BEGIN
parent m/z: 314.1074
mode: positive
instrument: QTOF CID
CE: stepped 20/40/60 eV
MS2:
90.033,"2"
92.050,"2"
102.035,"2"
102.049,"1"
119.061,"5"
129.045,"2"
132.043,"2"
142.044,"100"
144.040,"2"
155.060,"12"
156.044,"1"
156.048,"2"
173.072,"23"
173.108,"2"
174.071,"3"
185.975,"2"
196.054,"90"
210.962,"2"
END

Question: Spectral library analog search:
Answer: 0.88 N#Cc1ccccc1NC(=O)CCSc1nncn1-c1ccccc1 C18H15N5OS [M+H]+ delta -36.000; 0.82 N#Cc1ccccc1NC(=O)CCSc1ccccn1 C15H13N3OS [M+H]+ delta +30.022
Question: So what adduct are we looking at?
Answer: [M+H]+
Question: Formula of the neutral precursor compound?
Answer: C15H15N5OS
Question: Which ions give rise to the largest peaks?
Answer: 196.054 C8H10N3OS+, 173.072 C10H9N2O+, 155.060 C10H7N2+, 142.044 C5H8N3S+, 119.061 C7H7N2+
Question: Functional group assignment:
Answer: amide, nitrile, thioether, benzene ring
Question: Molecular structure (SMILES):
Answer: N#Cc1ccccc1NC(=O)CCSc1nncn1C1CC1
